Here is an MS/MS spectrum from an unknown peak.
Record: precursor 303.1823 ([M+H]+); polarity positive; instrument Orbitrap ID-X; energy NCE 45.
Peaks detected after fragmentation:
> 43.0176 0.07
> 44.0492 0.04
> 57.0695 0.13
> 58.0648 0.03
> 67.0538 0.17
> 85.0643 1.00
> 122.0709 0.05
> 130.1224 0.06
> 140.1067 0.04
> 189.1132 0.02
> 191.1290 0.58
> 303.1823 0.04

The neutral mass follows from [M+H]+ as 303.1823 - 1.0073 = 302.1750 Da.
9 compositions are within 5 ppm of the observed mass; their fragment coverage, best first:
C16H22N4O2 +2.5 ppm, 100%
C13H23FN4O3 -1.3 ppm, 73%
C14H27N2O3P -3.0 ppm, 70%
C15H27ClN2O2 -3.6 ppm, 70%
Looks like C16H22N4O2 is the answer: fragments fit, +2.5 ppm, RDBE 8.
Assign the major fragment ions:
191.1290 C10H15N4+, loss of C6H8O2
140.1067 C8H14NO+, loss of C8H9N3O
130.1224 C7H16NO+, loss of C9H7N3O
122.0709 C6H8N3+, loss of C10H15NO2
85.0643 C5H9O+, loss of C11H14N4O
67.0538 C5H7+, loss of C11H16N4O2
57.0695 C4H9+, loss of C12H14N4O2; butyl cation
44.0492 C2H6N+, loss of C14H17N3O2
43.0176 C2H3O+, loss of C14H20N4O
These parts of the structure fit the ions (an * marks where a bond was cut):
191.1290 *N1CC2CN(c3ncccn3)CC2C1
122.0709 *CN(C*)c1ncccn1
85.0643 *C1CCCCO1
57.0695 *CCCC*
Match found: C16H22N4O2 / O=C(C1CCCCO1)N1CC2CN(c3ncccn3)CC2C1
